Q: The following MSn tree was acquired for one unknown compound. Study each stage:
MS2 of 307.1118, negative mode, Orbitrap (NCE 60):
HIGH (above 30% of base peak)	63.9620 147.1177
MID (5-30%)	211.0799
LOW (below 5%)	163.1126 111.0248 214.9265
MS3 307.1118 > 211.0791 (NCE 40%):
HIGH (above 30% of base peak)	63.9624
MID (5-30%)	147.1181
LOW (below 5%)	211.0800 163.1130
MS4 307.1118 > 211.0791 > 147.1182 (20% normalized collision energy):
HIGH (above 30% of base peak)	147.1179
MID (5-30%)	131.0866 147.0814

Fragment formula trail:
C15H19N2O3S- -(C4H4N2O)-> C11H15O2S- -(O2S)-> C11H15-
1. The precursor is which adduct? [M-H]-
2. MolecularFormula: C15H20N2O3S
3. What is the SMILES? Cc1ccc(C(C)(C)C)cc1S(=O)(=O)Nc1cnoc1C
